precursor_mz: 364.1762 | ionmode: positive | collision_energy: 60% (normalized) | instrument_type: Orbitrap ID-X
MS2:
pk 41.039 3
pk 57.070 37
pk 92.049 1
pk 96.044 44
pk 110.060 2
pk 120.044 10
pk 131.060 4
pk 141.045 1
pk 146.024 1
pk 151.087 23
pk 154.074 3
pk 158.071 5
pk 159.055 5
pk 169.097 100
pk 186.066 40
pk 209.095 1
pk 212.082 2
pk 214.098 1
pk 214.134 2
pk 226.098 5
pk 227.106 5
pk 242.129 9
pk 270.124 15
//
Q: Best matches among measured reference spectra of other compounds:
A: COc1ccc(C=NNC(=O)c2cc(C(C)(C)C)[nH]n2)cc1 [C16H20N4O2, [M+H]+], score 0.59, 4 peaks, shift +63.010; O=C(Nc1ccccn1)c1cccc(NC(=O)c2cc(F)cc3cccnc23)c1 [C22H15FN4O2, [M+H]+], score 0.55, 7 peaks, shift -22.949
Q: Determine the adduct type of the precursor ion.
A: [M+H]+
Q: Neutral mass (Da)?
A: 363.1695
Q: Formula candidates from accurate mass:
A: C16H26FNO7 (-1.1 ppm), C20H21N5O2 (-1.7 ppm), C12H28ClF2N5OS (+5.0 ppm); 28 CHNOPSFCl formulas within 5 ppm
Q: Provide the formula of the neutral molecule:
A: C20H21N5O2
Q: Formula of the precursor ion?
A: C20H22N5O2+
Q: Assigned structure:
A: c1(C(C)(C)C)cc(C(=O)Nc2cccc(C(=O)Nc3ccncc3)c2)n[nH]1
